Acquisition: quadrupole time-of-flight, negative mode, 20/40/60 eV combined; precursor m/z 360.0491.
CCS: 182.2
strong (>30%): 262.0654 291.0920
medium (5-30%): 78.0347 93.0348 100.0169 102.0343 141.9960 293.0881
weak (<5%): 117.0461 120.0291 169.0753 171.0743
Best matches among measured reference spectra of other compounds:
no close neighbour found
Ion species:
[M-H]-
Neutral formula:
C13H16FN3O4S2
Structure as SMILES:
CS(=O)(=O)NC1CCCN(S(=O)(=O)c2ccc(C#N)cc2F)C1
